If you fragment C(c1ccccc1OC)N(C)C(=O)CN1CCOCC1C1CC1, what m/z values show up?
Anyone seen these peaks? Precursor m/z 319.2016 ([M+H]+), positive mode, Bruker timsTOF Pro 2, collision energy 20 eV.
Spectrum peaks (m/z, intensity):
121.0655:20 140.1077:76 197.1291:2 235.1451:6 319.2017:100
CCS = 174.5
